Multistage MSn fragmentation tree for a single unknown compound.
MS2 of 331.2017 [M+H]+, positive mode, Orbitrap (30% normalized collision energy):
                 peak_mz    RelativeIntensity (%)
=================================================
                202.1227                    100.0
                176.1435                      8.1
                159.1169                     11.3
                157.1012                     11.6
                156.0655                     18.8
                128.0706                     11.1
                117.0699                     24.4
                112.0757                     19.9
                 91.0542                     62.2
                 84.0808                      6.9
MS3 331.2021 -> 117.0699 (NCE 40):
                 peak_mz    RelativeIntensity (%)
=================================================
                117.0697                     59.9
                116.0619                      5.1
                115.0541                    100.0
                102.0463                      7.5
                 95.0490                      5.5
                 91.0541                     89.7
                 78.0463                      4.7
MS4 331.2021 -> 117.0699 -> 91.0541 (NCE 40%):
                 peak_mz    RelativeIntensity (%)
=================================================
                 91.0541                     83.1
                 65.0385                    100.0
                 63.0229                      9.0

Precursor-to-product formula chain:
C19H27N2O3+ -(C10H18N2O3)-> C9H9+ -(C2H2)-> C7H7+
What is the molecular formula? C19H26N2O3
What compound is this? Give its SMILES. O=C(O)C1CCN(C(=O)N2CCC(Cc3ccccc3)CC2)CC1
